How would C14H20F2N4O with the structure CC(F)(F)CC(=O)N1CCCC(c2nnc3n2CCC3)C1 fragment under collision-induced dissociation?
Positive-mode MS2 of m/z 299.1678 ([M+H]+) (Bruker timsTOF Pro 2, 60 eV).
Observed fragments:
87.0243; 21 = C4H4FO+
122.0714; 15 = C6H8N3+
123.0793; 15
124.0870; 21 = C6H10N3+
134.0709; 7 = C7H8N3+
136.0872; 68 = C7H10N3+
148.0872; 27 = C8H10N3+
150.1009; 11 = C8H12N3+
162.1024; 23 = C9H12N3+
164.1186; 100 = C9H14N3+
176.1186; 41 = C10H14N3+
193.1454; 13
